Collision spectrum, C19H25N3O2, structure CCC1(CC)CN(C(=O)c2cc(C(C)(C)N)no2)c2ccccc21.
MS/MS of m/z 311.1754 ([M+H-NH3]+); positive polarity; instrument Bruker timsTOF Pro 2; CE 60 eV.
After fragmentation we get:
68.013(1000) | 77.039(58) | 80.050(37) | 91.055(31) | 104.050(52) | 106.066(161) | 115.055(81) | 116.050(32) | 117.058(113) | 118.065(84) | 120.082(26) | 128.050(113) | 129.070(40) | 130.065(70) | 132.045(122) | 132.081(61) | 140.050(28) | 142.066(83) | 146.061(22) | 146.098(49)
CCS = 176.1
